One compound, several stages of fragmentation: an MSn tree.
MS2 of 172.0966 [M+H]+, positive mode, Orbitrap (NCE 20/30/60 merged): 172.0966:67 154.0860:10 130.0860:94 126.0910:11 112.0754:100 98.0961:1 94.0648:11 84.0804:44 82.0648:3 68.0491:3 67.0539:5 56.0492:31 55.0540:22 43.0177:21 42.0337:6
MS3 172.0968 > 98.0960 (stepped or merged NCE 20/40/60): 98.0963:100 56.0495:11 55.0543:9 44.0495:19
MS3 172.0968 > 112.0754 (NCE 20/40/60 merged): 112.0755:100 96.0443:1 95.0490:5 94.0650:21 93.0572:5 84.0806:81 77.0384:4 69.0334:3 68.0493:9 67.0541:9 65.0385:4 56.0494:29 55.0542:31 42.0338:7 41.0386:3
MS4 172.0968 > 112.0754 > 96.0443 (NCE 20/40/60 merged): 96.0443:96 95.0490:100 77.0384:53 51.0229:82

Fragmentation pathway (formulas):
C8H14NO3+ -(C2H2O3)-> C6H12N+
C8H14NO3+ -(C2H4O2)-> C6H10NO+ -(CH4)-> C5H6NO+
Which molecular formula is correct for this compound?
C8H13NO3
Annotated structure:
CC(=O)N1CCC(C(=O)O)CC1
